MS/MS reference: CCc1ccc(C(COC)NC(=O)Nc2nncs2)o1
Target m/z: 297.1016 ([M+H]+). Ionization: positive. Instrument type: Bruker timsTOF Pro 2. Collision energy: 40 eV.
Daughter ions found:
<productMz>102.012 127.992 123.081 153.091 93.070 91.054 74.061 85.029 77.039 121.066 103.009</productMz>
<rel>100 34 19 9 7 6 5 5 4 3 2</rel>
